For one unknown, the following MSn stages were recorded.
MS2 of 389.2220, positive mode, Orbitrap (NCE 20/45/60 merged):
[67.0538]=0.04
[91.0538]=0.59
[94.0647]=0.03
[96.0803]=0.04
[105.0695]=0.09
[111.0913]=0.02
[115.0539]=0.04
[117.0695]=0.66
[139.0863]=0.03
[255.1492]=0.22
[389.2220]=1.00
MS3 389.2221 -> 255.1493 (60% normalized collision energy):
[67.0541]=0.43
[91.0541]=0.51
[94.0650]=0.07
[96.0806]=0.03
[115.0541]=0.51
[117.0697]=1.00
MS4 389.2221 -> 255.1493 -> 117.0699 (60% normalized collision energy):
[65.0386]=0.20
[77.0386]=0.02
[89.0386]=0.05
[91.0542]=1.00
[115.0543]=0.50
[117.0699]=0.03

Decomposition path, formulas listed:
C25H29N2O2+ -(C9H10O)-> C16H19N2O+ -(C7H10N2O)-> C9H9+
Which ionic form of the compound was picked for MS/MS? [M+H]+
Write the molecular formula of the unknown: C25H28N2O2
Putative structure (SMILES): c1ccc(CC2COC(C3(C4=NC(Cc5ccccc5)CO4)CCCC3)=N2)cc1
